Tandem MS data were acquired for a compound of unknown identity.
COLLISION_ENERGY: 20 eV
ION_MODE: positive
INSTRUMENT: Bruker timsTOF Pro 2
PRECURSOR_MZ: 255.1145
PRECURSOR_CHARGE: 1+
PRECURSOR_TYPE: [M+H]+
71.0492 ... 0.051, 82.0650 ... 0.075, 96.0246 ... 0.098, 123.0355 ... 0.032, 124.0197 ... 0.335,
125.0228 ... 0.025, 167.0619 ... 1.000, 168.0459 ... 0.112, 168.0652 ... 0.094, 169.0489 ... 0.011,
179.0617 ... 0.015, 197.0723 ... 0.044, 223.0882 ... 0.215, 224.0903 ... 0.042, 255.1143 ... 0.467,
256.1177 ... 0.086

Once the [M+H]+ adduct is accounted for, M = 255.1145 - 1.0073 = 254.1072 Da.
Formula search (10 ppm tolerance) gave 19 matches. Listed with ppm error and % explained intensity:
C12H15FN2O3 +2.2 ppm, 94%
C7H16ClFN6O +5.5 ppm, 73%
C15H14N2O2 +6.7 ppm, 83%
m/z 96.0246: C5H3FN+ (C12H15FN2O3); unassigned (C15H14N2O2).
Assigned: C12H15FN2O3; ppm error +2.2; rings + double bonds 6.
Peak-by-peak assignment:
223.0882 C11H12FN2O2+, loss of methanol (CH4O)
197.0723 C9H10FN2O2+, loss of C3H6O
168.0459 C8H7FNO2+, loss of morpholine (C4H9NO)
167.0619 C8H8FN2O+, loss of C4H8O2
124.0197 C6H3FNO+, loss of C6H13NO2
123.0355 C6H4FN2+, loss of C6H12O3
96.0246 C5H3FN+, loss of C7H13NO3
82.0650 C5H8N+, loss of C7H8FNO3
71.0492 C4H7O+, loss of C8H9FN2O2
Bond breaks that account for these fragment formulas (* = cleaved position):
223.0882 *CC1CN(C(=O)c2ccc(F)cn2)CCO1
197.0723 *CN(CCO*)C(=O)c1ccc(F)cn1
124.0197 *C(=O)c1ccc(F)cn1
96.0246 *c1ccc(F)cn1
Solution: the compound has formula C12H15FN2O3 and SMILES COCC1CN(C(=O)c2ccc(F)cn2)CCO1.
Note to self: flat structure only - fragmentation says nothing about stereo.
